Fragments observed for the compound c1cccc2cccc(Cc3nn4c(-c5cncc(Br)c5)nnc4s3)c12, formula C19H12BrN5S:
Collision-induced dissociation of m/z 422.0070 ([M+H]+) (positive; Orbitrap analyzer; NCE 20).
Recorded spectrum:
{422.0068, 100%}
{141.0693, 22%}
{167.0723, 3%}
